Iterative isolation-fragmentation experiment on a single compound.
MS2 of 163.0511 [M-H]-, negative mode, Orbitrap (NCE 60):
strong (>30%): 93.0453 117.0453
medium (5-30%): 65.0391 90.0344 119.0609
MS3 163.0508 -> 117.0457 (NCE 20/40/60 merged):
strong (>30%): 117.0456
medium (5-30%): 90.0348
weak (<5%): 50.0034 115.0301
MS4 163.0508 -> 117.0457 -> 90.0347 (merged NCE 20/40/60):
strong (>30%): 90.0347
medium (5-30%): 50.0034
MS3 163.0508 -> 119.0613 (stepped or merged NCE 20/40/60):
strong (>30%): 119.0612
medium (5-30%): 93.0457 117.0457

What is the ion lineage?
C8H7N2O2- -(CH2O2)-> C7H5N2- -(CHN)-> C6H4N-
C8H7N2O2- -(CO2)-> C7H7N2-
Question: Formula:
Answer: C8H8N2O2
Question: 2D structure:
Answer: O=C(O)c1cncnc1C1CC1
